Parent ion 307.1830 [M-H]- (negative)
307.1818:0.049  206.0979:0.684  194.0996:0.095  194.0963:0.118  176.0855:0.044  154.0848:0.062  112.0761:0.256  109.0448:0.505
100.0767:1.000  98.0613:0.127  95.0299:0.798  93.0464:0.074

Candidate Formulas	C18H29O2P (-0.8 ppm), C17H25FN2O2 (+0.9 ppm), C13H21FN8 (+9.6 ppm); 15 CHNOPSFCl formulas within 10 ppm
Formula	C17H25FN2O2
Fragments	194.0996 C11H13FNO-, 112.0761 C6H10NO-, 100.0767 C5H10NO-, 98.0613 C5H8NO-, 95.0299 C6H4F-
Smiles	CCCNC(=O)CCCC(=O)NC(C)(C)c1ccc(F)cc1
Instrument	Bruker timsTOF Pro 2
Collision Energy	40 eV
Ccs	175.4
